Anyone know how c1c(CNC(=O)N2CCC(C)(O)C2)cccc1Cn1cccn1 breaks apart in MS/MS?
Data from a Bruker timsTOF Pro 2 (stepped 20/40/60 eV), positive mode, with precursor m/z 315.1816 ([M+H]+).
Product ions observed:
large (>30%): [84.081 [C5H10N+] / 102.092 [C5H12NO+] / 100.076 [C5H10NO+]]
medium (5-30%): [82.065 [C5H8N+] / 171.092 [C11H11N2+] / 315.182 [C17H23N4O2+] / 214.098 [C12H12N3O+] / 128.070 [C6H10NO2+] / 146.061 [C9H8NO+] / 247.144 [C14H19N2O2+] / 105.070 [C8H9+] / 229.134 [C14H17N2O+]]
